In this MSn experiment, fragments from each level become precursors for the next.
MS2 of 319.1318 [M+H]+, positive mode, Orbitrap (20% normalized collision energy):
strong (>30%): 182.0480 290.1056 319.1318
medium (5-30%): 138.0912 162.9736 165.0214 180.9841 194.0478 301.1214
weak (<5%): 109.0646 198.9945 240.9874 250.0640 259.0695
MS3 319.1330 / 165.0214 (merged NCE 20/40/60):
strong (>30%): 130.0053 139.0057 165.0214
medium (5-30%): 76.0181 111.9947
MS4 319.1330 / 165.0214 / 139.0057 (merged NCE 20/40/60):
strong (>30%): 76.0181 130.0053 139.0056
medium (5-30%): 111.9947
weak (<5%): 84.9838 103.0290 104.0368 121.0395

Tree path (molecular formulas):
C16H20ClN4O+, minus C8H14N2O gives C8H6ClN2+, minus C2H2 gives C6H4ClN2+
1. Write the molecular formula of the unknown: C16H19ClN4O
2. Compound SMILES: O=C(NCc1cn2cc(Cl)ccc2n1)C1CC12CCNCC2
